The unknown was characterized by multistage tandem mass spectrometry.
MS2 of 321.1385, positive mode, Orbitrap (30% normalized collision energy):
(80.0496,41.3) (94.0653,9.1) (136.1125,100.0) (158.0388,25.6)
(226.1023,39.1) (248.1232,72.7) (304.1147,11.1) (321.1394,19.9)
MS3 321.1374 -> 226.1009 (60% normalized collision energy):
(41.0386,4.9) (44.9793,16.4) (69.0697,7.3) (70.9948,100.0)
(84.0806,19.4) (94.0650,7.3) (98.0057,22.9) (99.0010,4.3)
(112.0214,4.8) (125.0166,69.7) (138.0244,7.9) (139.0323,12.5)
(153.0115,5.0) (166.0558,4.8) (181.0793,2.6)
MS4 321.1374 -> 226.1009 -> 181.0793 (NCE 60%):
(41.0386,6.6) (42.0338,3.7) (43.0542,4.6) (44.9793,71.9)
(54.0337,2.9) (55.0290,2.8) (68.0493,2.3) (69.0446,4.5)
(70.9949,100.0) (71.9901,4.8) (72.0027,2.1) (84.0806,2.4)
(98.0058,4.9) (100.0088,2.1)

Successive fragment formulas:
C15H21N4O2S+ -(C5H5NO)-> C10H16N3OS+ -(CH3NO)-> C9H13N2S+
Adduct	[M+H]+
Formula	C15H20N4O2S
Smiles	C(CC(C)C)(C(=O)Nc1nc(CC(N)=O)cs1)n1cccc1
Name	N-[4-(2-amino-2-oxoethyl)-1,3-thiazol-2-yl]-4-methyl-2-(1H-pyrrol-1-yl)pentanamide
